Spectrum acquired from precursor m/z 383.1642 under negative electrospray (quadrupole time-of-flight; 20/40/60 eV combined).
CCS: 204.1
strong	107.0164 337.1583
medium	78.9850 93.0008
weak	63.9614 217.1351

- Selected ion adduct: [M+HCOO]-
- Which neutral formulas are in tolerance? C15H28F2N2S2 (-0.6 ppm), C17H26N2O3S (-1.2 ppm), C10H26N8OS2 (-3.3 ppm), C17H23FN2O4 (+5.4 ppm); 45 CHNOPSFCl formulas within 10 ppm
- Composition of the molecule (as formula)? C17H26N2O3S
- What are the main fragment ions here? 337.1583 C17H25N2O3S-, 107.0164 C3H7O2S-, 93.0008 C2H5O2S-, 78.9850 CH3O2S-
- IHD? 6
- Contained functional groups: sulfone; urea; benzene ring
- Structure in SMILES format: CCS(=O)(=O)CCNC(=O)N1CCCC(c2ccccc2)CC1
- Which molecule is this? N-[2-(ethanesulfonyl)ethyl]-4-phenylazepane-1-carboxamide
